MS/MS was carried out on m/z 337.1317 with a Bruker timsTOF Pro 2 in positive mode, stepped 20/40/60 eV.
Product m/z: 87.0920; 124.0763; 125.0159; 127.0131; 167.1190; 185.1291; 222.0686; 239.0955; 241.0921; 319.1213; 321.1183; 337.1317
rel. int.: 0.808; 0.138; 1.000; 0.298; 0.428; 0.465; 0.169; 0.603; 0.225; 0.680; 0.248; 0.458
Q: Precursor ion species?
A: [M+H]+
Q: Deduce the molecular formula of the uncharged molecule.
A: C17H21ClN2O3
Q: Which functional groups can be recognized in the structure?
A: amide, alcohol, benzene ring, piperazine, aryl chloride
Q: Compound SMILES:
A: c1cc(CC(=O)N2CCN(C(=O)C3(O)CCC3)CC2)ccc1Cl
